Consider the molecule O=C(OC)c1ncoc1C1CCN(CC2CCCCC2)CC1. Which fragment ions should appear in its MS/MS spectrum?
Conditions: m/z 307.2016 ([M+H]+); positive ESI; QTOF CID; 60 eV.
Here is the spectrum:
**major, 30-100%** 106.065 [C7H8N+]; 134.061 [C8H8NO+]
**moderate, 5-30%** 117.057 [C8H7N+]; 116.049 [C8H6N+]; 133.077 [C8H9N2+]; 161.071 [C9H9N2O+]; 132.069 [C8H8N2+]; 94.066 [C6H8N+]; 79.055 [C6H7+]; 77.039 [C6H5+]; 93.058 [C6H7N+]; 96.008 [C4H2NO2+]
